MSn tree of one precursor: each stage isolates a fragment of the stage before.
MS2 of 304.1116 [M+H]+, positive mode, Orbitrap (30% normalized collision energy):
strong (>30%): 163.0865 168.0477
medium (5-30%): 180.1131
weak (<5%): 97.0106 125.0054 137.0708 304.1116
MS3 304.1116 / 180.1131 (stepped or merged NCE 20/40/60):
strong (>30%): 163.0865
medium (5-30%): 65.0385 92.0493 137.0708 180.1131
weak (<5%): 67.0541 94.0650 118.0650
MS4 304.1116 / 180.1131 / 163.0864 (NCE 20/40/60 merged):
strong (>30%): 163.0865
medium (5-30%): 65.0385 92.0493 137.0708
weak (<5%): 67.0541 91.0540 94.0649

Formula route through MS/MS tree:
C15H18N3O2S+, minus C6H4OS gives C9H14N3O+, minus H3N gives C9H11N2O+
- Elemental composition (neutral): C15H17N3O2S
- Molecular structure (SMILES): O=C(Cc1cccs1)NCCn1nc2c(cc1=O)CCC2
